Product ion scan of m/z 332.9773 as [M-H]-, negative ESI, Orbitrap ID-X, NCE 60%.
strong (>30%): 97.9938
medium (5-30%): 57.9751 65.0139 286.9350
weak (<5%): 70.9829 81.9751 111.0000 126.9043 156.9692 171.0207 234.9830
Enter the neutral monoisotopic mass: 333.9849. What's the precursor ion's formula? C11H10ClN2O4S2-. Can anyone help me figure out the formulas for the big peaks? 286.9350 C9H4ClN2O3S2-; 97.9938 C3H2N2S-. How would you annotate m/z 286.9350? C9H4ClN2O3S2-. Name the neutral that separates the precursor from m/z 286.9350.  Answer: C2H6O. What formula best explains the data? C11H11ClN2O4S2. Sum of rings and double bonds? 7. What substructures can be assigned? methoxy, aniline nitrogen, sulfonamide, benzene ring, thiazole, aryl chloride. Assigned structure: COc1cc(S(=O)(=O)Nc2nccs2)c(OC)cc1Cl.
